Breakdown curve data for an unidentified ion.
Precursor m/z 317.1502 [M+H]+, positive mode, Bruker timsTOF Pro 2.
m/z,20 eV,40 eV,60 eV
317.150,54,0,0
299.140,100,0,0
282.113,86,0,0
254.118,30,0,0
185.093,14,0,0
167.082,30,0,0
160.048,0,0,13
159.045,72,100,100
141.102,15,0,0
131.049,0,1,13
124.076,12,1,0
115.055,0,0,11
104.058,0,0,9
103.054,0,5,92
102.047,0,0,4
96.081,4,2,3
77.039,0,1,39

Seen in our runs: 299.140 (C17H19N2O3+) tops the low-energy scan, 159.045 (C10H7O2+) tops the high-energy scan.
Question: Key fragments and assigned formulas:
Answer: 299.140 C17H19N2O3+, 282.113 C17H16NO3+, 254.118 C16H16NO2+, 185.093 C8H13N2O3+, 167.082 C8H11N2O2+, 159.045 C10H7O2+, 141.102 C7H13N2O+, 131.049 C9H7O+
Question: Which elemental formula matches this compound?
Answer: C17H20N2O4
Question: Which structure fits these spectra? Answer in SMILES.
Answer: Cc1c(C(=O)N2CCCC(O)(CC(N)=O)C2)oc2ccccc12
